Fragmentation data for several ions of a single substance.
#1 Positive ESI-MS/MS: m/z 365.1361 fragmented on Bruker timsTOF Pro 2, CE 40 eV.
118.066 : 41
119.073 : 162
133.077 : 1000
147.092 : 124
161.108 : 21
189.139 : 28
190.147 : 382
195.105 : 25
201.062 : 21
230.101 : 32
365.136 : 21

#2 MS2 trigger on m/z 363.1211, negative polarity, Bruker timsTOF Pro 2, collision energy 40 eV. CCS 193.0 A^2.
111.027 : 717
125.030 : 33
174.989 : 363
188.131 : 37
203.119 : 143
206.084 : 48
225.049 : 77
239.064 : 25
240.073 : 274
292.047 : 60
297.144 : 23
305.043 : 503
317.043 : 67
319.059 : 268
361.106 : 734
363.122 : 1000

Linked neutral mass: 364.1288 from 365.1361 as [M+H]+; 364.1284 from 363.1211 as [M-H]-
Formula: C18H24N2O2S2
Fragments: from the [M-H]- precursor, 319.059 C15H15N2O2S2-; 305.043 C14H13N2O2S2-; 292.047 C14H14NO2S2-; 174.989 C6H7O2S2-; 111.027 C6H7S-
Smiles: C1c2c(cccc2NS(=O)(=O)c2ccc(CC)s2)CN1CCCC
Name: N-(2-butyl-2,3-dihydro-1H-isoindol-4-yl)-5-ethylthiophene-2-sulfonamide
